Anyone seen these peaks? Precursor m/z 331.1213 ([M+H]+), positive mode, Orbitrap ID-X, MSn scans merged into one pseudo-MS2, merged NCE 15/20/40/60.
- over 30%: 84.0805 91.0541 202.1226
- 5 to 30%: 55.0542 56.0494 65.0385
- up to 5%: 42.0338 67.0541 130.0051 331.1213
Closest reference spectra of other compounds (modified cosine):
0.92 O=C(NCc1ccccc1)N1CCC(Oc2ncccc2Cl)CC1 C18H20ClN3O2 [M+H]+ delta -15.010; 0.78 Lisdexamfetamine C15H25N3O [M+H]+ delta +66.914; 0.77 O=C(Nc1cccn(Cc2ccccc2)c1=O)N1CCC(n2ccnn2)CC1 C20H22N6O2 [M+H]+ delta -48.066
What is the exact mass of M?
330.1135
Write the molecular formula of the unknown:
C18H19ClN2O2
Fragmentation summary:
202.1226 C13H16NO+; 91.0541 C7H7+; 84.0805 C5H10N+; 65.0385 C5H5+; 56.0494 C3H6N+
Molecular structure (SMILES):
O=C(Cc1ccccc1)N1CCCC(Oc2ccncc2Cl)C1
